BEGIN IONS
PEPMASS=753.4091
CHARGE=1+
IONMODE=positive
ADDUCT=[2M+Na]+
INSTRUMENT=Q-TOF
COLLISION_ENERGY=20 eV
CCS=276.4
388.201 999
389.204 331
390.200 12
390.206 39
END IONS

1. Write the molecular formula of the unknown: C22H27N3O2
